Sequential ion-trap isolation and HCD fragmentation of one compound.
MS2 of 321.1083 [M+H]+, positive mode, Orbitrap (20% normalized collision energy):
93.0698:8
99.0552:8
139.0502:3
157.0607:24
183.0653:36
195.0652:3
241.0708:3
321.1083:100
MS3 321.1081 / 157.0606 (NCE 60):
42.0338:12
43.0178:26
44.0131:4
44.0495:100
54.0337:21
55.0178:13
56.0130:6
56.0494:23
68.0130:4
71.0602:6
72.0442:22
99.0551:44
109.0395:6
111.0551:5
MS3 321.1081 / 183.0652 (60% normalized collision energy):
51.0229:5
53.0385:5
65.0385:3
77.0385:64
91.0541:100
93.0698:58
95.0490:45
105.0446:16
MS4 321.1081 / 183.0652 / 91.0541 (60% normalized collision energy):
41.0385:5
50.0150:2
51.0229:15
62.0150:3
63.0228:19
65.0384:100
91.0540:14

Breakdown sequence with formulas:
C15H17N2O6+, minus C9H8O3 gives C6H9N2O3+
C15H17N2O6+, minus C6H6N2O2 gives C9H11O4+, minus C2H4O4 gives C7H7+
1. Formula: C15H16N2O6
2. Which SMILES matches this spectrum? c1(NC(=O)COC(=O)C2C3CC4OC(=O)C2C4C3)cc(C)on1
